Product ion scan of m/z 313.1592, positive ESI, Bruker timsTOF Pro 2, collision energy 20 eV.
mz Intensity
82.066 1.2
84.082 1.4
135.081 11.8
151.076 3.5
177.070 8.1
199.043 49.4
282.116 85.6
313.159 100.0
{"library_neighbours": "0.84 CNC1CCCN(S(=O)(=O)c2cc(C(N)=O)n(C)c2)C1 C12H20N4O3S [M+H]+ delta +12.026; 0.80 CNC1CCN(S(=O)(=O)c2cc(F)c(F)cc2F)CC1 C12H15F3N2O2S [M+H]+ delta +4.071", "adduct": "[M+H]+", "formula": "C15H24N2O3S", "neutral_losses": "CH5N (methylamine) to 282.116", "smiles": "C1CCC(NC)CN1S(=O)(=O)c1c(C)cc(OC)cc1C"}
